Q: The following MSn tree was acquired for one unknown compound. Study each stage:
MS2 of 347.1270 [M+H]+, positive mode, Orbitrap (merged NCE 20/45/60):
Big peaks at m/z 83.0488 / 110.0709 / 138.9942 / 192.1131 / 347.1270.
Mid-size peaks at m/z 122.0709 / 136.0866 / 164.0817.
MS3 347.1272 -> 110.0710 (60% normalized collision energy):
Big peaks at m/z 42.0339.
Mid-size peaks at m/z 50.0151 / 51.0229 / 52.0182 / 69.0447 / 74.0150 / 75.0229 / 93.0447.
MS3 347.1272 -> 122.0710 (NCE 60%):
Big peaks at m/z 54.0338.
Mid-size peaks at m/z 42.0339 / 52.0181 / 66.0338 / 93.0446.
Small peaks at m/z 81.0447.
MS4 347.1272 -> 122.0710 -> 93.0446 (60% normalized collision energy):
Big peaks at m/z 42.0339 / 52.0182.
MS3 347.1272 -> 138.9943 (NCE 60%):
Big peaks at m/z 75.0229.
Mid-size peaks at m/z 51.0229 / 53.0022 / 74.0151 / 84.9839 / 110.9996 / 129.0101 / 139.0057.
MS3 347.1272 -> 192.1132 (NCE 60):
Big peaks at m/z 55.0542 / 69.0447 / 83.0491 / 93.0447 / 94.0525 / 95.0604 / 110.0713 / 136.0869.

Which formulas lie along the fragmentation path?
C17H20ClN4O2+ -(C12H12ClNO2)-> C5H8N3+
C17H20ClN4O2+ -(C11H12ClNO2)-> C6H8N3+ -(CH3N)-> C5H5N2+
C17H20ClN4O2+ -(C10H16N4O)-> C7H4ClO+
C17H20ClN4O2+ -(C7H6ClNO)-> C10H14N3O+
{"formula": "C17H19ClN4O2", "smiles": "Cc1nccc(NC2COCCC2NC(=O)c2ccc(Cl)cc2)n1"}
